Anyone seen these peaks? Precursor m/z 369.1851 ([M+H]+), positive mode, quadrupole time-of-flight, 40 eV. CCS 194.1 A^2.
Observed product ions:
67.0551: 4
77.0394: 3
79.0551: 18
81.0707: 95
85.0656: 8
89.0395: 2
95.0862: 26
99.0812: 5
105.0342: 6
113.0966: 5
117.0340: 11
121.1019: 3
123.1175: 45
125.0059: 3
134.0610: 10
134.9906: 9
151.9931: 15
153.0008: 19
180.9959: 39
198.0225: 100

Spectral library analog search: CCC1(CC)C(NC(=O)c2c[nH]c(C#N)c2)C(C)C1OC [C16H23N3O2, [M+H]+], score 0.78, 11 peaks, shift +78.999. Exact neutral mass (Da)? 368.1770. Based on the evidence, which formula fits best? C18H28N2O4S. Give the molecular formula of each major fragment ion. 198.0225 C8H8NO3S+; 123.1175 C9H15+; 81.0707 C6H9+. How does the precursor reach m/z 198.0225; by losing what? C10H21NO. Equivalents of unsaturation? 6. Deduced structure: CCC1(CC)C(NC(=O)c2cc(C)ccc2S(N)(=O)=O)C(C)C1OC. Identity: N-(2,2-diethyl-3-methoxy-4-methylcyclobutyl)-5-methyl-2-sulfamoylbenzamide.
